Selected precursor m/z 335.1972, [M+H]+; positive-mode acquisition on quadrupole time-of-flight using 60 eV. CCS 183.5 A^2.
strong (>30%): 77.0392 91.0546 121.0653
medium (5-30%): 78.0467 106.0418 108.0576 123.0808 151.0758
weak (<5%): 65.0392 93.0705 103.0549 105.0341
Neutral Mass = 334.1893
Precursor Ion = C18H27N2O4+
Fragments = 121.0653 C8H9O+, 106.0418 C7H6O+, 91.0546 C7H7+, 78.0467 C6H6+, 77.0392 C6H5+
Diagnostic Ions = 91.0546 = benzyl/tropylium; 77.0392 = phenyl
Formula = C18H26N2O4
Rdbe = 7
Groups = amide, methoxy, tertiary amine, benzene ring, piperazine
Smiles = COc1ccc(OC)c(CN2CCN(C(=O)C3CCCO3)CC2)c1
